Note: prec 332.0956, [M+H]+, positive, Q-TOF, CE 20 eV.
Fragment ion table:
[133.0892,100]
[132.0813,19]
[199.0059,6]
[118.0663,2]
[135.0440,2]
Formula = C17H17NO4S
Smiles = C=CCN(c1ccccc1)S(=O)(=O)c1ccc2c(c1)OCCO2
